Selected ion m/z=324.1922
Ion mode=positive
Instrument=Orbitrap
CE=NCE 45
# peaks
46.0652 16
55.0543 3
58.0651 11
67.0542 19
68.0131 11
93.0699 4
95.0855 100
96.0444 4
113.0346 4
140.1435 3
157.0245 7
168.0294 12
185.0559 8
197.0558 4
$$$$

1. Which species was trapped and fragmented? [M+H]+
2. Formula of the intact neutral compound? C16H25N3O4
3. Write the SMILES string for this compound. CCOC(=O)c1cc(C(=O)NCC2(CN(C)C)CCCC2)on1
